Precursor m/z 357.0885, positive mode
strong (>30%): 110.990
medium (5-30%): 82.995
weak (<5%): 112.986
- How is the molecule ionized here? [M+H]+
- Formulas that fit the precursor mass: C16H15F3N2O2S (+1.7 ppm), C10H17FN4O7S (+2.9 ppm), C13H23Cl2N2O3P (-3.1 ppm), C9H12F4N8OS (+6.0 ppm), C15H23Cl2FO2S (+9.1 ppm); 136 CHNOPSFCl formulas within 10 ppm
- Chemical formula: C16H15F3N2O2S
- What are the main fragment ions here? 110.990 C5H3OS+; 82.995 C4H3S+
- Top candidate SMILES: O=C(Nc1cc(C(F)(F)F)ccc1N1CCOCC1)c1cccs1
- Instrument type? Bruker timsTOF Pro 2
- Collision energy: 60 eV
- Collision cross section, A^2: 176.7
